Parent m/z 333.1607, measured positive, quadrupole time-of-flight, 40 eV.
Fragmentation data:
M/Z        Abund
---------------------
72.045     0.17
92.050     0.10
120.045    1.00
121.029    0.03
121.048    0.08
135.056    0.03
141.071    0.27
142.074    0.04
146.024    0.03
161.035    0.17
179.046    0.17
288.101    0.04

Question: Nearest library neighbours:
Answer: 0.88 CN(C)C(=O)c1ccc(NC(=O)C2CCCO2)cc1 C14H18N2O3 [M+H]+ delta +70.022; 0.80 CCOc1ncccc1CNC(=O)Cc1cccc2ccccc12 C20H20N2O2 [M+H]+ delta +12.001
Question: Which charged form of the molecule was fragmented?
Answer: [M+H]+
Question: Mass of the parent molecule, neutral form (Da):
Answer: 332.1525
Question: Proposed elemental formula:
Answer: C21H20N2O2
Question: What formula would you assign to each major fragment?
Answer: 141.071 C11H9+; 120.045 C7H6NO+; 72.045 C3H6NO+
Question: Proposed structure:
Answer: CN(C)C(=O)c1ccc(NC(=O)Cc2cccc3ccccc23)cc1
